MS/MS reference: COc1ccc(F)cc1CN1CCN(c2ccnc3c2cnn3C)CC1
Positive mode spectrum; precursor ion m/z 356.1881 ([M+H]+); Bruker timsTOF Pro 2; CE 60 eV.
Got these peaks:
Peak m/z|relative abundance (%)|annotation
161.083|100|C8H9N4+
109.045|71|C7H6F+
133.064|20|C9H9O+
175.098|14|
147.078|14|
83.030|13|C5H4F+
139.056|5|C8H8FO+
CCS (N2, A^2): 190.6
